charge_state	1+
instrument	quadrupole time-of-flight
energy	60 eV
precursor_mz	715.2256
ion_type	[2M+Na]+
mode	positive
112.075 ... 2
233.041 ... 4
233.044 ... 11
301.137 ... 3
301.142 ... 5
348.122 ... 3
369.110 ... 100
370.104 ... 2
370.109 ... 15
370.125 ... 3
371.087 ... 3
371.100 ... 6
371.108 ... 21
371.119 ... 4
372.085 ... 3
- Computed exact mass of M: 346.1197
- Based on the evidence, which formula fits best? C17H19ClN4O2
- Deduce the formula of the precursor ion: C34H38Cl2N8NaO4+
- What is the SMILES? c1cc(C(=O)NC2(C)CCNC2=O)ccc1-n1nc(C)c(Cl)c1C
